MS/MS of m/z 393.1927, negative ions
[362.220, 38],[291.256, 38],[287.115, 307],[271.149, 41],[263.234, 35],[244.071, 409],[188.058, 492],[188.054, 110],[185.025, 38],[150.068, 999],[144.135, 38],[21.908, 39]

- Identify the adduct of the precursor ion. [M-H]-
- MONOISOTOPIC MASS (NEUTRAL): 394.2005
- Candidate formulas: C22H26N4O3 (-1.3 ppm), C15H23FN10O2 (+2.6 ppm), C19H32F2O4S (+2.6 ppm), C19H30N4O3S (-9.9 ppm); 71 CHNOPSFCl formulas within 10 ppm
- Give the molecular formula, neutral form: C22H26N4O3
- Structure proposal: C(=O)(NCC(Cc1ccccc1)N(C)C)c1ccc2c(=O)n(CC)c(=O)[nH]c2c1
- Instrument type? Bruker timsTOF Pro 2
- Collision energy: 60 eV
- Collision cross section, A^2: 210.5
